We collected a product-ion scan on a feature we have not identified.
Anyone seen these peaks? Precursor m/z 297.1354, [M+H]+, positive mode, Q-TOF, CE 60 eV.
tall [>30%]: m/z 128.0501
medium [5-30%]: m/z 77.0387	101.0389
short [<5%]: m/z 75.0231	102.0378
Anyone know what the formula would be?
C16H16N4O2
Report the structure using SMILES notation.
c1cccc2ccnc(C(=O)Nc3ccn(CCOC)n3)c12
